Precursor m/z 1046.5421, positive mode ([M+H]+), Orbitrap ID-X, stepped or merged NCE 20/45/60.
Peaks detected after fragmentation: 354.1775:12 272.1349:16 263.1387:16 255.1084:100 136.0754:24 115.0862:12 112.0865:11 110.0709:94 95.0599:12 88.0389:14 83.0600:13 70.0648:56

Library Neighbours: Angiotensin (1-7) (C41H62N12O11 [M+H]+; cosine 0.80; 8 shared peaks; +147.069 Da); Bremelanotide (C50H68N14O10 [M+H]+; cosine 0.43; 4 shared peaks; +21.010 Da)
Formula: C50H71N13O12
Fragments: 272.1349 C10H18N5O4+, 255.1084 C10H15N4O4+, 136.0754 C8H10NO+, 110.0709 C5H8N3+, 70.0648 C4H8N+
Groups: carboxylic acid, amide, phenol, primary amine, guanidine, benzene ring, pyrrolidine
Smiles: CCC(C)C(NC(=O)C(Cc1ccc(O)cc1)NC(=O)C(NC(=O)C(CCCN=C(N)N)NC(=O)C(N)CC(=O)O)C(C)C)C(=O)NC(Cc1cnc[nH]1)C(=O)N1CCCC1C(=O)NC(Cc1ccccc1)C(=O)O
Name: Angiotensin ii
